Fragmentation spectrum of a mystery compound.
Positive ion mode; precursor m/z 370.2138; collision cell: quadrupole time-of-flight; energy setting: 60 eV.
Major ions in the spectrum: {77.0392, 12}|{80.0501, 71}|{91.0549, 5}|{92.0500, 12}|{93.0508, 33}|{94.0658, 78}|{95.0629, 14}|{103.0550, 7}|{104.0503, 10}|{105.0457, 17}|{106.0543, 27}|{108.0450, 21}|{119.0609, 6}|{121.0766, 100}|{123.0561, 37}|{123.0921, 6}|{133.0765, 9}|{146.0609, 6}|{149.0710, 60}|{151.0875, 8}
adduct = [M+H]+
fragments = 149.0710 C8H9N2O+, 123.0561 C6H7N2O+, 121.0766 C7H9N2+, 106.0543 C6H6N2+, 105.0457 C6H5N2+, 104.0503 C7H6N+, 92.0500 C6H6N+, 77.0392 C6H5+
diagnostic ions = 77.0392 = phenyl
formula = C21H27N3O3
rdbe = 10
groups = amide; benzene ring; pyrazole
smiles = CCOc1cc2c(cc1OCC)CN(C(=O)c1cn(C)nc1C1CC1)CC2
